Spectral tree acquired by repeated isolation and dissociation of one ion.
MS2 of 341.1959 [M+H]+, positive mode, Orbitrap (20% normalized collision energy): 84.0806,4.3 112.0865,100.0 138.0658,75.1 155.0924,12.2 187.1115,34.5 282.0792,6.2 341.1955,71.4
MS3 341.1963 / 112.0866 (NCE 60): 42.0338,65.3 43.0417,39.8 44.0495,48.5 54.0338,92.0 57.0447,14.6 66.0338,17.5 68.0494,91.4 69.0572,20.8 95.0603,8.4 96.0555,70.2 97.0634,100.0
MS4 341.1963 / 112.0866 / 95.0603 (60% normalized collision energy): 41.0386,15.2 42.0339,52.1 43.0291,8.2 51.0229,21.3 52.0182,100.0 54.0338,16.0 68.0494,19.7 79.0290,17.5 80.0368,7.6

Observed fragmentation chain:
C19H25N4O2+, minus C14H15NO2 gives C5H10N3+, minus H3N gives C5H7N2+
What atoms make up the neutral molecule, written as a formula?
C19H24N4O2
Inferred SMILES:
O1c2ccccc2C(NC(=O)Nc2cc(C)nn2C)CC12CCCC2
